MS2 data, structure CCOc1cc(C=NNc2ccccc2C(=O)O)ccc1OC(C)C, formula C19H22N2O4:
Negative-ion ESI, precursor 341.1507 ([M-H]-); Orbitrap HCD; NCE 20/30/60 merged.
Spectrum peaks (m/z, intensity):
298.0937 100 C16H14N2O4-
92.0497 91 C6H6N-
341.1484 68 C19H21N2O4-
133.0158 57
162.0547 41 C9H8NO2-
134.0237 35 C7H4NO2-
170.0598 27 C11H8NO-
142.0651 26 C10H8N-
225.0653 25 C13H9N2O2-
269.0549 15 C14H9N2O4-
254.1042 14 C15H14N2O2-
135.0315 13 C7H5NO2-
